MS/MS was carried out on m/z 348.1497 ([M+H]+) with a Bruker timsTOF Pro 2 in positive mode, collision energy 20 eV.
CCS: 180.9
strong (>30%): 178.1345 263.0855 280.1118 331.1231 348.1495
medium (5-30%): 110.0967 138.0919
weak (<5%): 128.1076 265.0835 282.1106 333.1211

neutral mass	347.1416
precursor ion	C16H22N5O2S+
formula	C16H21N5O2S
smiles	CC(C(=O)Nc1sccc1C(N)=O)N1CCCC1Cn1cccn1
